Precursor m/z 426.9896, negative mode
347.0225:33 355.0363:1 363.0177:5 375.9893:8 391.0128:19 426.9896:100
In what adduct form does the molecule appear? [M-H]-
Molecular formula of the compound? C19H15Cl3O5
Assign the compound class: Phenylpropanoids and polyketides > Depsides and depsidones
Deduced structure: CC=C(C)c1c(Cl)c(O)c(C)c2c1Oc1c(Cl)c(O)c(Cl)c(C)c1C(=O)O2
Identify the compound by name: Ustin
Organism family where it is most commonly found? Trichocomaceae
Instrument: Orbitrap ID-X
CE: NCE 20%
